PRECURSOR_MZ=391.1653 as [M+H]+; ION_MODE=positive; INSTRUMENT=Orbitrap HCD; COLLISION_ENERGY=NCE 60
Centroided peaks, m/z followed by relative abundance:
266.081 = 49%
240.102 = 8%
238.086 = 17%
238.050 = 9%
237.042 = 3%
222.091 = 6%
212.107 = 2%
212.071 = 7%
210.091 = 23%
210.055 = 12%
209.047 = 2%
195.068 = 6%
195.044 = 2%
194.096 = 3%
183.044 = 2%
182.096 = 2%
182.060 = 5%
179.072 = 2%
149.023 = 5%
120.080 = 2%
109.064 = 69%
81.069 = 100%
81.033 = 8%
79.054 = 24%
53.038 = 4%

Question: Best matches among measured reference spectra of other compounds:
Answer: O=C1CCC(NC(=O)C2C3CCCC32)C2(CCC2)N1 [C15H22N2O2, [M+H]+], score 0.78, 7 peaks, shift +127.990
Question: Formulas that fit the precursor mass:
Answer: C23H22N2O4 (+0.2 ppm), C24H18N6 (-3.3 ppm), C10H27ClN8O4S (+4.0 ppm); 61 CHNOPSFCl formulas within 5 ppm
Question: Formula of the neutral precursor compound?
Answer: C23H22N2O4
Question: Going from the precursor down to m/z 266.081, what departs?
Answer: C7H11NO
Question: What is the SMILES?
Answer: CCN1C(=O)c2ccccc2Oc2ccc(C(=O)NC(C)Cc3ccco3)cc21
Question: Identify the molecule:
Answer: 10-ETHYL-N-[1-(2-FURYL)-2-PROPANYL]-11-OXO-10,11-DIHYDRODIBENZO[B,F][1,4]OXAZEPINE-8-CARBOXAMIDE
